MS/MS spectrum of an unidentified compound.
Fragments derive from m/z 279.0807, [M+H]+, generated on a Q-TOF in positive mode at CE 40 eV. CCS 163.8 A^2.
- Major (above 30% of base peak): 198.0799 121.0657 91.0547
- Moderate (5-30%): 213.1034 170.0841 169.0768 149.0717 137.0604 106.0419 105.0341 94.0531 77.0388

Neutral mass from [M+H]+: 279.0807 - 1.0073 = 278.0734 Da.
Of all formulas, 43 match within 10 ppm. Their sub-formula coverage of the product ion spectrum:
C10H15FN2O4S -0.8 ppm, 100%
C11H19O4PS -2.7 ppm, 100%
C13H14N2O3S +3.3 ppm, 100%
C11H11FN6S -5.6 ppm, 100%
C7H15N6O2PS +7.0 ppm, 100%
In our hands C13H14N2O3S and C11H19O4PS covered the product ions equally; we went with C13H14N2O3S (+3.3 ppm, RDBE 8).
Peak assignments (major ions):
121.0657 C8H9O+, loss of C5H6N2O2S
106.0419 C7H6O+, loss of C6H9N2O2S
105.0341 C7H5O+, loss of C6H10N2O2S
94.0531 C5H6N2+, loss of C8H9O3S
91.0547 C7H7+, loss of C6H8N2O3S
77.0388 C6H5+, loss of C7H10N2O3S; phenyl
Portions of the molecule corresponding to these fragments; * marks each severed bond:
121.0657 *c1ccc(OC)c(C)c1
94.0531 *Nc1ccccn1
91.0547 *c1ccc(*)c(C)c1
The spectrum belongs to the C13H14N2O3S compound COc1ccc(S(=O)(=O)Nc2ccccn2)cc1C.
